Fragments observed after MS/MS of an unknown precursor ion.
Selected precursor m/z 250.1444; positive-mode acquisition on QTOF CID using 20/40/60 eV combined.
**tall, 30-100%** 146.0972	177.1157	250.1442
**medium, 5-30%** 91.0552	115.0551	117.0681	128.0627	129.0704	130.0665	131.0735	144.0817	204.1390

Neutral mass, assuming [M+H]+: 250.1444 - 1.0073 = 249.1371 Da.
8 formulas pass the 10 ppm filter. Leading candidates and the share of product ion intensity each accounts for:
C14H19NO3 +2.5 ppm, 94%
C8H20N5O2P +6.7 ppm, 87%
C7H16FN7O2 +8.7 ppm, 87%
C14H19NO3 explains the most fragment signal, so it is taken as the formula (+2.5 ppm, 6 rings plus double bonds).
Sub-formulas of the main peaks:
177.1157 C11H15NO+, loss of C3H5O2
146.0972 C10H12N+, loss of C4H8O3
144.0817 C10H10N+, loss of C4H10O3
131.0735 C9H9N+, loss of C5H11O3
130.0665 C9H8N+, loss of C5H12O3
129.0704 C10H9+, loss of C4H11NO3
128.0627 C10H8+, loss of C4H12NO3
115.0551 C9H7+, loss of C5H13NO3
91.0552 C7H7+, loss of C7H13NO3
Identified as CC(C(=O)O)N1CCOC(C)(c2ccccc2)C1 (molecular formula C14H19NO3).
